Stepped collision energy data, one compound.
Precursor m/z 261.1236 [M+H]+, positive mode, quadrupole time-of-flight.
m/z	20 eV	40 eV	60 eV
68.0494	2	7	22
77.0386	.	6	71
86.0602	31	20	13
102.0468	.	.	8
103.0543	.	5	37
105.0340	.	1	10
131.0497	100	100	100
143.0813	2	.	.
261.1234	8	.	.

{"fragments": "131.0497 C9H7O+; 103.0543 C8H7+; 86.0602 C4H8NO+; 77.0386 C6H5+; 68.0494 C4H6N+", "formula": "C14H16N2O3", "smiles": "O=C(NCc1cc2ccccc2o1)C1CC(O)CN1"}
